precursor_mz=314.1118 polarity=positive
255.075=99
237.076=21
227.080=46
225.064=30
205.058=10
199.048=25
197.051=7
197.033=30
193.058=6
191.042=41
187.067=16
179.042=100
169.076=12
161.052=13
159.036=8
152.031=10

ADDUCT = [M+H]+
FORMULA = C14H14F3N3O2
FRAGMENTS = 255.075 C12H10F3N2O+; 227.080 C11H10F3N2+; 179.042 C9H5F2N2+
SMILES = CNC(=O)C1CN(c2ccc(C(F)(F)F)c(C#N)c2)CCO1
INSTRUMENT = Bruker timsTOF Pro 2
COLLISION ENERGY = 40 eV
CCS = 164.1
